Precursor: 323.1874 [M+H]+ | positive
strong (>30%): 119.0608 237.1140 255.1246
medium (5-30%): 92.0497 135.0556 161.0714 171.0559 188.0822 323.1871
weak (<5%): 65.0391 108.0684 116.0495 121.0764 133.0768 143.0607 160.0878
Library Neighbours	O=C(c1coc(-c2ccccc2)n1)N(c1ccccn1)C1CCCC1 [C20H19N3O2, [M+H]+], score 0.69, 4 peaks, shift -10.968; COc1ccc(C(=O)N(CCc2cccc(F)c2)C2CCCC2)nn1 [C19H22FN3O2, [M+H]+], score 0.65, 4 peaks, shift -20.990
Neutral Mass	322.1794
Formula	C19H22N4O
Smiles	O=C(Nc1cccc(NC2CCCC2)c1)c1ccnc(C2CC2)n1
Instrument	Bruker timsTOF Pro 2
Collision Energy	stepped 20/40/60 eV
Ccs	191.2
